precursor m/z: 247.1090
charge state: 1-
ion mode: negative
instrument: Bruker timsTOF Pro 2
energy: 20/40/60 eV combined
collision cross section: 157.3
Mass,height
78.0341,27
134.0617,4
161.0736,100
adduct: [M-H]-
formula: C13H16N2O3
fragments: 161.0736 C9H9N2O-, 134.0617 C8H8NO-, 78.0341 C5H4N-
groups: carboxylic acid, amide, pyridine
smiles: CC(CN(C(=O)c1cccnc1)C1CC1)C(=O)O
